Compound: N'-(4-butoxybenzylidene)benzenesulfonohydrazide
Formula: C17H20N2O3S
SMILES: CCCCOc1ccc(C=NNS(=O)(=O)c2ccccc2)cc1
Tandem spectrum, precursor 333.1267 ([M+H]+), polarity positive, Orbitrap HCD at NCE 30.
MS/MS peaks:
191.118 100 C11H15N2O+
135.055 80 C7H7N2O+
192.126 24 C11H16N2O+
333.127 15 C17H21N2O3S+
107.049 14 C7H7O+
143.016 7 C6H7O2S+
136.063 4 C7H8N2O+
277.065 2 C13H13N2O3S+
